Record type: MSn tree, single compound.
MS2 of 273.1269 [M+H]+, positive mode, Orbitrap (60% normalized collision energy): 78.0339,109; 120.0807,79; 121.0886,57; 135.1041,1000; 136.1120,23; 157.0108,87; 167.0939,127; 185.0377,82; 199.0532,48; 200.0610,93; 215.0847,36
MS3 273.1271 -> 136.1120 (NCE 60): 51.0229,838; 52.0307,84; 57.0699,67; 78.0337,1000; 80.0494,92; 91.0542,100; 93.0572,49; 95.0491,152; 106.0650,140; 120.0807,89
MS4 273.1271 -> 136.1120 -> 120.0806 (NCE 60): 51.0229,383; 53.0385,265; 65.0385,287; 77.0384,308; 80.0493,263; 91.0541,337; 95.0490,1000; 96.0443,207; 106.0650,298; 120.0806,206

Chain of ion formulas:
C12H21N2O3S+ -(C3H7NO3S)-> C9H14N+ -(CH4)-> C8H10N+
FORMULA: C12H20N2O3S
SMILES: CC(O)CNS(=O)(=O)c1ccc(C(C)(C)C)nc1
